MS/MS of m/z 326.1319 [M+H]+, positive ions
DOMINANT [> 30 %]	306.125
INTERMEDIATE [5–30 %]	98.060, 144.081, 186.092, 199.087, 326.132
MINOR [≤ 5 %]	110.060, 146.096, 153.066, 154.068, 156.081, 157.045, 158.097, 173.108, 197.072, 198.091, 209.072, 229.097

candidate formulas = C10H20F5N3OS (-0.3 ppm), C10H21ClFN7S (-1.7 ppm), C15H17F2N3O3 (+2.5 ppm); 46 CHNOPSFCl formulas within 10 ppm
formula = C15H17F2N3O3
fragments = 306.125 C15H17FN3O3+; 199.087 C9H12FN2O2+; 98.060 C5H8NO+
smiles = Cc1noc(C)c1CNC(=O)NCc1cccc(OC(F)F)c1
instrument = Bruker timsTOF Pro 2
collision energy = 20 eV
ccs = 164.8
